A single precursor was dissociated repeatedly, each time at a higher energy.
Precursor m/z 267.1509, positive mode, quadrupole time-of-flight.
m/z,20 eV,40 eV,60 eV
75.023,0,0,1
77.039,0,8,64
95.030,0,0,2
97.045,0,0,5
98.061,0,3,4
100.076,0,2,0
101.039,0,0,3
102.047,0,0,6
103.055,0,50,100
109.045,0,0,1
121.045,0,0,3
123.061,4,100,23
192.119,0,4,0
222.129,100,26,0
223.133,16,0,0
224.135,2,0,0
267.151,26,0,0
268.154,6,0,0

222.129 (C13H17FNO+) is most intense at low collision energy but is overtaken by 103.055 (C8H7+) at high collision energy.
What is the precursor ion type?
[M+H]+
Interpreted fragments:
222.129 C13H17FNO+; 123.061 C8H8F+; 103.055 C8H7+; 77.039 C6H5+
Write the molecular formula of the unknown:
C14H19FN2O2
Can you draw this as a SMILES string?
CC1OCCN(CCc2ccccc2F)C1C(N)=O
